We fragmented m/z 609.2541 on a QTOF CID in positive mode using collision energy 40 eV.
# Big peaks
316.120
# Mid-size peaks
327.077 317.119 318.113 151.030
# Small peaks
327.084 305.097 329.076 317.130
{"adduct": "[2M+Na]+", "neutral_mass": "293.1310", "formula": "C13H19N5OS", "precursor_ion": "C26H38N10NaO2S2+", "fragments": "316.120 C13H19N5NaOS+, 151.030 C5H8N2NaS+", "smiles": "CN(Cc1cscn1)C(=O)Nc1cnn(C(C)(C)C)c1"}
